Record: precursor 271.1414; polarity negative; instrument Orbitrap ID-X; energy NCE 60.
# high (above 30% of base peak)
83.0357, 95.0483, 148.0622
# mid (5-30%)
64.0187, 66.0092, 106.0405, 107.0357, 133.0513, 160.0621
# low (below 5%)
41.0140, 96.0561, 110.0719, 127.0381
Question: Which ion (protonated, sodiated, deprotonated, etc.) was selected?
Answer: [M-H]-
Question: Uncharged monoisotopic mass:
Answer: 272.1498
Question: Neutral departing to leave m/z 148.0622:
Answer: C6H9N3
Question: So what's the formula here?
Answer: C12H16N8
Question: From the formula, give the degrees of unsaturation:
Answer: 9
Question: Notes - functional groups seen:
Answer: pyrimidine
Question: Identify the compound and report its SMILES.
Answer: Cc1cc(NCCc2nnc(C)n2C)n2ncnc2n1
